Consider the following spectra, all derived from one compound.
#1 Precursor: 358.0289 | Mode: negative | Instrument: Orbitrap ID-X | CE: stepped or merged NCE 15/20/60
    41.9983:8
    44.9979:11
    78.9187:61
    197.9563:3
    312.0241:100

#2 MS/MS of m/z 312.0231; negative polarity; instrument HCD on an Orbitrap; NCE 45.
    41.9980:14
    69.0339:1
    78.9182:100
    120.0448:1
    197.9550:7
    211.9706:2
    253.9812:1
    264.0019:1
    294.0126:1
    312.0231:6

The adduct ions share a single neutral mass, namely 313.0307 from 358.0289 as [M+HCOO]-, 313.0304 from 312.0231 as [M-H]-.
Molecular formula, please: C13H16BrNO3
Which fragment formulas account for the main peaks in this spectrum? from the [M+HCOO]- precursor, 312.0241 C13H15BrNO3-; 197.9563 C7H5BrNO-; 78.9187 Br-; 41.9983 CNO-
Suggested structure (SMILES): c1ccc(C(=O)NCC2(O)CCOCC2)cc1Br
